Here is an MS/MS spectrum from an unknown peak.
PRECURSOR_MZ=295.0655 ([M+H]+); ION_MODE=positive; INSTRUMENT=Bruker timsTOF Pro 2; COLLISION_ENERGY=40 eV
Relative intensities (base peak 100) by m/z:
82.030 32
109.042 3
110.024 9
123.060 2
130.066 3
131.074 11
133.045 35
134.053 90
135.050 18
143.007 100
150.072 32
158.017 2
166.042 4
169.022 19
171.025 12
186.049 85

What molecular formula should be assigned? C14H12ClFN2O2. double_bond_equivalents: 9. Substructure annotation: amide; benzene ring; aryl fluoride; aryl chloride. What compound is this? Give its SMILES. O=C(Cc1ccon1)NC1CC1c1c(F)cccc1Cl.
